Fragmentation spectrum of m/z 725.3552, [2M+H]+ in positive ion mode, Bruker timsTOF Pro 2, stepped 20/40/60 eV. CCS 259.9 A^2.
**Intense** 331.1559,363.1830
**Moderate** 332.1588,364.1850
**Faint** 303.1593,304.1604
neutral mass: 362.1743
formula: C21H22N4O2
fragments: 363.1830 C21H23N4O2+, 331.1559 C20H19N4O+
rdbe: 13
groups: amide, methoxy, benzene ring
smiles: COCc1cccc(CC(=O)Nc2cccc(-c3nc(C4CC4)n[nH]3)c2)c1
